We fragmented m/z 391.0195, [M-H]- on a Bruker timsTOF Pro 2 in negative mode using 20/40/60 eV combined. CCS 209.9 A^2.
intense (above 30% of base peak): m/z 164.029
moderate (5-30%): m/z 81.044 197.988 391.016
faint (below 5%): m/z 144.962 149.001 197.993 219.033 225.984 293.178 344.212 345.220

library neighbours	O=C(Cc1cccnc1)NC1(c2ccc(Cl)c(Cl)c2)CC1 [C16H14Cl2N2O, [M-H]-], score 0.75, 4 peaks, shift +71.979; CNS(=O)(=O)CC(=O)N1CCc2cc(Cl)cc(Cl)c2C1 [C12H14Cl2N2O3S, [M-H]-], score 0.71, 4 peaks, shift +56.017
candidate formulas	C17H14Cl2N4OS (+0.6 ppm), C16H14ClN4O2PS (+1.1 ppm), C11H8F4N8S2 (+4.7 ppm), C11H14FN6O3PS2 (-5.8 ppm), C13H16Cl2F2O7 (+6.8 ppm); 241 CHNOPSFCl formulas within 10 ppm
formula	C17H14Cl2N4OS
groups	amide, benzene ring, pyrazole, thiazole, aryl chloride
smiles	Cn1cc(-c2ncc(C(=O)NC3CC3c3cccc(Cl)c3Cl)s2)cn1
